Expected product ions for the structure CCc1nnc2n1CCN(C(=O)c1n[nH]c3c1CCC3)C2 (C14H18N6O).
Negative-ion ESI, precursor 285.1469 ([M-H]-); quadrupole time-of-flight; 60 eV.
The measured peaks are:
78.0089 <2>; 104.0363 <3>; 105.0463 <100>; 107.0616 <91>; 109.0637 <14>; 109.0755 <3>; 151.0980 <4>; 176.0825 <4>
CCS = 174.8
